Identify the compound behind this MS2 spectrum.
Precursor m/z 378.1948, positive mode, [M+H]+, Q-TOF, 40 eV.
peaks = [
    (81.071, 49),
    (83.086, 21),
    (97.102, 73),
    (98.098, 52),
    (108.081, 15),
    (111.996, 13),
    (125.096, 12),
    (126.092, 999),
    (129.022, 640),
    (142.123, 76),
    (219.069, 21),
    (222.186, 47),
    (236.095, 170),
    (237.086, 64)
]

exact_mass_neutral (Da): 377.1870
Formula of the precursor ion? C20H29ClN3O2+
Fragment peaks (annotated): 236.095 C12H15ClN3+, 142.123 C8H16NO+, 129.022 C5H6ClN2+, 126.092 C7H12NO+, 97.102 C7H13+
Suggest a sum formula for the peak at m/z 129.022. C5H6ClN2+
Which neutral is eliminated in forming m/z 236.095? C8H14O2
Neutral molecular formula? C20H28ClN3O2
double_bond_equivalents: 8
Functional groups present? amide; pyridine; aryl chloride
Tentative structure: O=C(CC1CCCCC1)NC1CCC(C(=O)Nc2ncccc2Cl)CC1
